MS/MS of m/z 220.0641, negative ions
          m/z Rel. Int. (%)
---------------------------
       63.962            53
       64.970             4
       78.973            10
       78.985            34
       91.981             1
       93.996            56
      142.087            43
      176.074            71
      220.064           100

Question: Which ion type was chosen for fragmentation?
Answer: [M-H]-
Question: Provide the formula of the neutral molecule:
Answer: C8H15NO4S
Question: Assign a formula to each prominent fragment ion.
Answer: 176.074 C7H14NO2S-, 142.087 C7H12NO2-, 93.996 CH4NO2S-, 78.985 CH3O2S-, 78.973 HNO2S-, 64.970 HO2S-, 63.962 O2S-
Question: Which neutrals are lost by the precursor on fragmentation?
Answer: CO2 (carbon dioxide) to 176.074
Question: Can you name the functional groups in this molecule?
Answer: carboxylic acid; sulfonamide; piperidine
Question: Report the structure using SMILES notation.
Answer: CS(=O)(=O)N1CCC(CC(=O)O)CC1
Question: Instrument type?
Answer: Orbitrap ID-X
Question: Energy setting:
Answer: NCE 20/30/60 merged
